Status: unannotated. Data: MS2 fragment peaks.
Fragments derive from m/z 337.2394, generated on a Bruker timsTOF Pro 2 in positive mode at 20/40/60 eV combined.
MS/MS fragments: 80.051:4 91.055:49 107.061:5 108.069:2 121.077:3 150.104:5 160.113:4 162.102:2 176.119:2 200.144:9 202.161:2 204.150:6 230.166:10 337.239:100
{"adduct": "[M+H]+", "formula": "C21H28N4", "smiles": "Nc1cc(CN2CCC3C(CCCN3Cc3ccccc3)C2)ccn1"}
